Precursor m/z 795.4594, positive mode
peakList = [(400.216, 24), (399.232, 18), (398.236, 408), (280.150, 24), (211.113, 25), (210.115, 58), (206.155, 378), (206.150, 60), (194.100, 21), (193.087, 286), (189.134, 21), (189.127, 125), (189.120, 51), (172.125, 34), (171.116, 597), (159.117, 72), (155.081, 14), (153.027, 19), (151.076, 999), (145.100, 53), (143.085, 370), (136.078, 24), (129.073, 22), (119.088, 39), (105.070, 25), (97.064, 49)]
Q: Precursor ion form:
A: [2M+H]+
Q: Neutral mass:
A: 397.2253
Q: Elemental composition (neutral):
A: C24H31NO4
Q: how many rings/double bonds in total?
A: 10
Q: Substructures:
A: amide; methoxy; benzene ring
Q: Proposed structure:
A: COc1ccc(CCC(=O)NCC2(c3ccc(C)cc3)CCOCC2)cc1OC
Q: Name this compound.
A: 3-(3,4-dimethoxyphenyl)-N-{[4-(4-methylphenyl)oxan-4-yl]methyl}propanamide
Q: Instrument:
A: Bruker timsTOF Pro 2
Q: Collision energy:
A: 60 eV
Q: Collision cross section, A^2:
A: 289.7
